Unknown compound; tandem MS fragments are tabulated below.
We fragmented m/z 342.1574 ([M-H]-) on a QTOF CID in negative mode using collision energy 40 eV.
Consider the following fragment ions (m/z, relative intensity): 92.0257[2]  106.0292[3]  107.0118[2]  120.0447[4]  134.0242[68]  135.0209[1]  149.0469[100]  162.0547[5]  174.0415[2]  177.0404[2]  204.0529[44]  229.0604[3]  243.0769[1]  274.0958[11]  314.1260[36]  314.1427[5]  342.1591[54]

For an [M-H]- ion, the uncharged species has mass 342.1574 + 1.0073 = 343.1647 Da.
Taking C17H21N5O3 from the 43 candidates at 10 ppm (+0.7 ppm error, RDBE 10).
Proposed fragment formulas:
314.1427 C16H18N4O3-, loss of CH2N
314.1260 C15H16N5O3-, loss of ethylene (C2H4)
274.0958 C12H12N5O3-, loss of C5H8
204.0529 C8H6N5O2-, loss of C9H14O
149.0469 C6H5N4O-, loss of C11H15NO2
120.0447 C7H6NO-, loss of C10H14N4O2
106.0292 C6H4NO-, loss of C11H16N4O2
Fragment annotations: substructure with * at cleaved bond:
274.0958 *C(C1CCCO1)N(*)C(=O)c1n[nH]c2c(=O)n(C)cnc12
204.0529 *CN(*)C(=O)c1n[nH]c2c(=O)n(C)cnc12
149.0469 *c1n[nH]c2c(=O)n(C)cnc12
120.0447 *C(=O)N1CC2(CCC2)C1*
Final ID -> Cn1cnc2c(C(=O)N3CC4(CCC4)C3C3CCCO3)n[nH]c2c1=O | C17H21N5O3
